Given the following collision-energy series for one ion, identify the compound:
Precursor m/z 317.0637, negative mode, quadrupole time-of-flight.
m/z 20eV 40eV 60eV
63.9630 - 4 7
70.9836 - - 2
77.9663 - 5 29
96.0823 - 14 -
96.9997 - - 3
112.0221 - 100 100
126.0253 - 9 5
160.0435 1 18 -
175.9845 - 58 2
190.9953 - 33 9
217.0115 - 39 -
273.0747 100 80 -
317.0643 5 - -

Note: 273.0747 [C11H17N2O2S2-] is the top peak at low CE, replaced by 112.0221 [C5H6NS-] once the energy is high.
{"adduct": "[M-H]-", "formula": "C12H18N2O4S2", "smiles": "CCc1ncc(S(=O)(=O)N2CC(C(=O)O)CCC2C)s1"}
